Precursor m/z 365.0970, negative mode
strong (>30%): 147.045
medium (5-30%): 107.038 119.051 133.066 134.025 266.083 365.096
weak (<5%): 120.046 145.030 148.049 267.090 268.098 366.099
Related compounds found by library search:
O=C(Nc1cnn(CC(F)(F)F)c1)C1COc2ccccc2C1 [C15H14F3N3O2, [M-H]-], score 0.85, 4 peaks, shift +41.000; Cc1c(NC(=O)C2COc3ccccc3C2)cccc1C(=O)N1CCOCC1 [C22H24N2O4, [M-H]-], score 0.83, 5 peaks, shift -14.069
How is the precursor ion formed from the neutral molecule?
[M-H]-
Molecular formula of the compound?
C20H18N2O3S
Which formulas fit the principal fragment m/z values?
147.045 C9H7O2-, 119.051 C8H7O-, 107.038 C6H5NO-
Translate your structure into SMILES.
O=C(Nc1cccc(OCc2cscn2)c1)C1COc2ccccc2C1
What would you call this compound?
N-{3-[(1,3-thiazol-4-yl)methoxy]phenyl}-3,4-dihydro-2H-1-benzopyran-3-carboxamide
Instrument:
Bruker timsTOF Pro 2
Which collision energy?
stepped 20/40/60 eV
Collision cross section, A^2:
191.5
